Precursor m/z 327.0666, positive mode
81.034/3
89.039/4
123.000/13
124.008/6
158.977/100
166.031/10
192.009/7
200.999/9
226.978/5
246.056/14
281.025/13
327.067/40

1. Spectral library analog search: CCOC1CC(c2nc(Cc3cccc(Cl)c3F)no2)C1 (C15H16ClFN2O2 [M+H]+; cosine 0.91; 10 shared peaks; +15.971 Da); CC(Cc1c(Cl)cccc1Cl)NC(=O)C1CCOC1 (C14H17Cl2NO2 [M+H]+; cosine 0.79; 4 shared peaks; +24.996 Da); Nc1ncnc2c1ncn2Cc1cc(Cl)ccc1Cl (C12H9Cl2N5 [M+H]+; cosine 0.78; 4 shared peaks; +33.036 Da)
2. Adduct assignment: [M+H]+
3. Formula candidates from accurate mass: C15H16Cl2N2O2 (+1.4 ppm), C9H17ClF2O8 (+4.1 ppm), C10H13ClF6N2O (-8.4 ppm); 104 CHNOPSFCl formulas within 10 ppm
4. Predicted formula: C15H16Cl2N2O2
5. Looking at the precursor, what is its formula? C15H17Cl2N2O2+
6. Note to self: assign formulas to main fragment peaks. 281.025 C13H11Cl2N2O+; 158.977 C7H5Cl2+; 123.000 C7H4Cl+
7. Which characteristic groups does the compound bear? benzene ring, aryl chloride
8. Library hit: 3-[(2,5-dichlorophenyl)methyl]-5-(3-ethoxycyclobutyl)-1,2,4-oxadiazole
9. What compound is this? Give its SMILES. CCOC1CC(c2nc(Cc3cc(Cl)ccc3Cl)no2)C1
10. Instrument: Bruker timsTOF Pro 2
11. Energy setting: stepped 20/40/60 eV
12. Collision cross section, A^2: 166.6
